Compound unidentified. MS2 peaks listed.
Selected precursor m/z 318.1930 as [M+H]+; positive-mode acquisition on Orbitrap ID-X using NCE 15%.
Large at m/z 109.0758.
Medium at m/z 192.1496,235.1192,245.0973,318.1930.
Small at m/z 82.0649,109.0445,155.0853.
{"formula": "C16H23N5O2", "smiles": "c1nc(OC2CCN(Cc3cn(C)nc3C)CC2)ncc1OC"}
